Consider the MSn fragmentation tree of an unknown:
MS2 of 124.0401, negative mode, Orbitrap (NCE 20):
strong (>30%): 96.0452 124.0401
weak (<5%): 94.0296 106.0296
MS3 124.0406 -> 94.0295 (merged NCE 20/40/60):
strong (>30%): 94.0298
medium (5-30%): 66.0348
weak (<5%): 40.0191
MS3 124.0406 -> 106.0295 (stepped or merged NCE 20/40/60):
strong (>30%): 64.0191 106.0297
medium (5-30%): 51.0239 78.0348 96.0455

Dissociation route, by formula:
C6H6NO2- -(CH2O)-> C5H4NO-
C6H6NO2- -(H2O)-> C6H4NO-
adduct: [M-H]-
formula: C6H7NO2
class: Organoheterocyclic compounds > Pyridines and derivatives > Hydroxypyridines
np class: Alkaloids; Nicotinic acid alkaloids; Pyridine alkaloids
name: 6-(hydroxymethyl)pyridin-3-ol
smiles: OCc1ccc(O)cn1
reported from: Codonopsis pilosula
